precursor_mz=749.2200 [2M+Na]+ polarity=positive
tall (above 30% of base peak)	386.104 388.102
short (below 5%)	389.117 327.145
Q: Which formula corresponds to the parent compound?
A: C18H19ClFN3O2
Q: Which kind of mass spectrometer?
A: Bruker timsTOF Pro 2
Q: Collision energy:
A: 40 eV
Q: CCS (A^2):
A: 265.0
